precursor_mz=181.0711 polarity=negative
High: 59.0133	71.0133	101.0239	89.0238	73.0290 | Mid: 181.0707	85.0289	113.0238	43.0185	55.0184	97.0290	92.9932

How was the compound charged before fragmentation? [M-H]-. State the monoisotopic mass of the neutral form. 182.0790. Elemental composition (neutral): C6H14O6. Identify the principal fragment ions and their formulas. 113.0238 C5H5O3-; 101.0239 C4H5O3-; 89.0238 C3H5O3-; 85.0289 C4H5O2-; 73.0290 C3H5O2-; 71.0133 C3H3O2-; 59.0133 C2H3O2-; 43.0185 C2H3O-. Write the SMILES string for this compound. OCC(O)C(O)C(O)C(O)CO. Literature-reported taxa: Theonella swinhoei, Aronia melanocarpa, Schefflera bodinieri, Escherichia coli, among others. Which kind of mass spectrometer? Orbitrap ID-X. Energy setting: NCE 30.
